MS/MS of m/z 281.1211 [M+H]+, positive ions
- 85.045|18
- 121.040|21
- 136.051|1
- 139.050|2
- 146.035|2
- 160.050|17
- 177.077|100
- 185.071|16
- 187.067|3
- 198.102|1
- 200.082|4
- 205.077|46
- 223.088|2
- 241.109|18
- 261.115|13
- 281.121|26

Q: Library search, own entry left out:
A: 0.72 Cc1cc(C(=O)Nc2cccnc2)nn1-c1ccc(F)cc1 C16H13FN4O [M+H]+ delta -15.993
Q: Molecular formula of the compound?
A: C13H14F2N4O
Q: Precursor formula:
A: C13H15F2N4O+
Q: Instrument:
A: Orbitrap ID-X
Q: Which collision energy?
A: NCE 30
